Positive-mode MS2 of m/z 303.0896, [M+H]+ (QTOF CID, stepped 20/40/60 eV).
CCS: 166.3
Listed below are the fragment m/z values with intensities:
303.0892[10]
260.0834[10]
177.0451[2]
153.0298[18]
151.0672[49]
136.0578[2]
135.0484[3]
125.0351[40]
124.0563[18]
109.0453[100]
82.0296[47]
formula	C14H11FN4O3
smiles	O=c1ccn(Cc2nc(Cc3cccc(F)c3)no2)c(=O)[nH]1
